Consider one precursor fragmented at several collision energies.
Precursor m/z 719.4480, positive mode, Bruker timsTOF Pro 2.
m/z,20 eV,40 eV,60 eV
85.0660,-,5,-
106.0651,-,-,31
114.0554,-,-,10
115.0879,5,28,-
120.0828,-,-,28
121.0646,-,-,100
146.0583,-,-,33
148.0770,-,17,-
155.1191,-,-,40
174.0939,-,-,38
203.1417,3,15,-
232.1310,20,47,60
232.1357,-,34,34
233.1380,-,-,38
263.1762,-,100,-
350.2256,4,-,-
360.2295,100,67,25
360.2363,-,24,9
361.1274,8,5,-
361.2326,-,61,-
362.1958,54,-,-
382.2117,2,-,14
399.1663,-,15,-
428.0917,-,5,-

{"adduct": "[2M+H]+", "fragments": "360.2295 C20H30N3O3+, 263.1762 C15H23N2O2+, 232.1357 C14H18NO2+, 203.1417 C14H19O+, 174.0939 C11H12NO+, 155.1191 C8H15N2O+, 148.0770 C9H10NO+, 120.0828 C8H10N+", "formula": "C20H29N3O3", "smiles": "COc1ccc(C2(CNC(=O)NC3CC(=O)N(C)C3)CCCCC2)cc1"}
